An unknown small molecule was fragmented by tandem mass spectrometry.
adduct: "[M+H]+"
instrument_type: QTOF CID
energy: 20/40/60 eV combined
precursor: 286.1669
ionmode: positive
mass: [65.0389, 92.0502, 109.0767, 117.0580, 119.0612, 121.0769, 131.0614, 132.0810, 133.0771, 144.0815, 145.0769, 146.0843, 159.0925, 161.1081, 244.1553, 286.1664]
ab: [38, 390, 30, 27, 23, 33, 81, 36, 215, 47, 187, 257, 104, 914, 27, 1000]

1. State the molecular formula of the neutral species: C15H19N5O
2. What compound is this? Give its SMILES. CC(=O)Nc1ccn(C2CCN(c3cc(C)ccn3)C2)n1
